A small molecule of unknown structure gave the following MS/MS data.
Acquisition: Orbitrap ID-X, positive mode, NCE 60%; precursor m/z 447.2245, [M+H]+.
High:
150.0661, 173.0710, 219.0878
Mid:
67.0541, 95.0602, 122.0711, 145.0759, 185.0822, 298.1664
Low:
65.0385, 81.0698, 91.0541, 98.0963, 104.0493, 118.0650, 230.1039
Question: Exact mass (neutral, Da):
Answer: 446.2179
Question: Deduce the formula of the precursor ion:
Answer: C23H27N8O2+
Question: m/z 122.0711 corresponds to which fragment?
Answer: C6H8N3+
Question: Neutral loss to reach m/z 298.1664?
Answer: C7H7N3O
Question: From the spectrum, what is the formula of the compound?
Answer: C23H26N8O2
Question: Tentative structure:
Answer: C1CC(COc2ccc3nc(C)cn3n2)CCN1C(=O)c1ccc(-n2nc(C)cc2C)nn1
